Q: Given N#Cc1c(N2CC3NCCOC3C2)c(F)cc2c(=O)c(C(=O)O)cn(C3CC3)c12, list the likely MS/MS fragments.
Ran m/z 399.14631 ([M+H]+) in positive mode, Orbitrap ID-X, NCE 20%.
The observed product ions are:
│ ProductMz │ Intensity │ label │
│ 399.14639 │ 1.00 │ C20H20FN4O4+ │
│ 355.15643 │ 0.18 │ C19H20FN4O2+ │
│ 294.10477 │ 0.05 │ C17H13FN3O+ │
│ 277.07733 │ 0.08 │ C17H10FN2O+ │
│ 270.10327 │ 0.06 │ C15H13FN3O+ │
│ 256.08771 │ 0.06 │ C14H11FN3O+ │
│ 244.08778 │ 0.04 │ C13H11FN3O+ │
│ 112.07514 │ 0.18 │ C6H10NO+ │
│ 100.07519 │ 0.14 │ C5H10NO+ │
│ 98.05937 │ 0.03 │ C5H8NO+ │
│ 56.04920 │ 0.02 │ C3H6N+ │
